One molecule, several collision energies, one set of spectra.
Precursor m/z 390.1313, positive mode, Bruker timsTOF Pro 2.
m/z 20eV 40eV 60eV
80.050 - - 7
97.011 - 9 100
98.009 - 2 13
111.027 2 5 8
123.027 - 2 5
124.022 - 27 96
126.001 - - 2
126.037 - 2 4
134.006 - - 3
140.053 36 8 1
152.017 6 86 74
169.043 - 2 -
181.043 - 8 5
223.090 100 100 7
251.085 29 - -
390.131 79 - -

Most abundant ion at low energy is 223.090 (C11H15N2OS+); at high energy it is 97.011 (C5H5S+).
adduct: [M+H]+
fragments: 251.085 C12H15N2O2S+, 223.090 C11H15N2OS+, 152.017 C7H6NOS+, 140.053 C7H10NS+, 124.022 C6H6NS+, 97.011 C5H5S+
formula: C19H23N3O2S2
smiles: CCCC(NC(=O)c1scnc1C1CC1)C(=O)N1CCc2sccc2C1
